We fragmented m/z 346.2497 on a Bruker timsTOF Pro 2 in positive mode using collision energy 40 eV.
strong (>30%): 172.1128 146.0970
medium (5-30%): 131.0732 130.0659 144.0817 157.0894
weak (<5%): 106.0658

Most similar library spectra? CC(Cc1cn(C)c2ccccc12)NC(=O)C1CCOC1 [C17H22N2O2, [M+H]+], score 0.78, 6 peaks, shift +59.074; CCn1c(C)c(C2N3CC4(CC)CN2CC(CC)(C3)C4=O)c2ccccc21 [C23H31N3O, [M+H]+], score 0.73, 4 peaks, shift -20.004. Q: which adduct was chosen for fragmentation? [M+H]+. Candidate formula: C20H31N3O2. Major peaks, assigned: 172.1128 C12H14N+; 146.0970 C10H12N+; 144.0817 C10H10N+; 131.0732 C9H9N+; 130.0659 C9H8N+. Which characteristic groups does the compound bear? amide; tertiary amine; aniline nitrogen; benzene ring; piperidine; morpholine. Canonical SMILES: CC(=O)N1CCC(Nc2ccccc2CN2CC(C)OC(C)C2)CC1.
